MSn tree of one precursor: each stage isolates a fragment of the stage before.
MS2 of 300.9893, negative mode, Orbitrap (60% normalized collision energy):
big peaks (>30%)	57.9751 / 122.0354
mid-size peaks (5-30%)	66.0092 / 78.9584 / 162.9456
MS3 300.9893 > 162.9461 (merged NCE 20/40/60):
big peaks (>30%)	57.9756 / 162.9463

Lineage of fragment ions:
C9H9N4O2S3- -(C6H6N2O2)-> C3H3N2S3-
Q: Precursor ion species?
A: [M-H]-
Q: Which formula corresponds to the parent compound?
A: C9H10N4O2S3
Q: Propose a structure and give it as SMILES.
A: CSc1nsc(SCC(=O)Nc2cc(C)on2)n1
